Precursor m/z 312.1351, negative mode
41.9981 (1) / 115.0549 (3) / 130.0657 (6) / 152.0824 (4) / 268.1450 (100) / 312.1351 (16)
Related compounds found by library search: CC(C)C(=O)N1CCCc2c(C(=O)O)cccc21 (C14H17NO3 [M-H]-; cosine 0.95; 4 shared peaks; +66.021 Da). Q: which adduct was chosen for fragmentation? [M-H]-. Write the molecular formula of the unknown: C17H19N3O3. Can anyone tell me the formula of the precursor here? C17H18N3O3-. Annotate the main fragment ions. 268.1450 C16H18N3O-; 152.0824 C7H10N3O-; 130.0657 C9H8N-. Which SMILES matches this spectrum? CCn1ccc(CC(=O)NC2CC(C(=O)O)c3ccccc32)n1. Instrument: Orbitrap ID-X. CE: 15% (normalized).
